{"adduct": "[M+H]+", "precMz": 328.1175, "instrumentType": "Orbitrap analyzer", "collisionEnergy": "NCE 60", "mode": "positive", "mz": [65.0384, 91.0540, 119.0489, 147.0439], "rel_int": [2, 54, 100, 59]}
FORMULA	C18H17NO5
DIAGNOSTIC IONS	147.0439 = coumaroyl acylium; 91.0540 = benzyl/tropylium
GROUPS	carboxylic acid; amide; phenol; benzene ring
SMILES	O=C(C=Cc1ccc(O)cc1)NC(Cc1ccc(O)cc1)C(=O)O
NAME	(2S)-3-(4-hydroxyphenyl)-2-[3-(4-hydroxyphenyl)prop-2-enamido]propanoic acid
